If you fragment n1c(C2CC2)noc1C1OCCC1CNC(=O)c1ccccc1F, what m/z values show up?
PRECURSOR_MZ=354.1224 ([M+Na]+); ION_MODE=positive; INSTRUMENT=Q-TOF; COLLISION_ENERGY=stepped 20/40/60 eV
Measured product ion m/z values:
134.072 9 C7H8N3+
136.990 8
149.082 31 C9H11NO+
161.083 4 C10H11NO+
166.017 5
201.114 4
206.049 12
354.124 100 C17H18FN3NaO3+
CCS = 191.2
